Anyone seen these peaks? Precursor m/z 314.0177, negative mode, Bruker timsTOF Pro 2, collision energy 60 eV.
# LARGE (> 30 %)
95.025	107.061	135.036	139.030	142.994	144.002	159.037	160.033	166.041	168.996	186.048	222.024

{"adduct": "[M-H]-", "formula": "C12H11ClFN3O2S", "name": "N-(3-chloro-4-fluorophenyl)-5H,6H,7H-pyrrolo[1,2-a]imidazole-3-sulfonamide", "smiles": "O=S(=O)(Nc1ccc(F)c(Cl)c1)c1cnc2n1CCC2"}
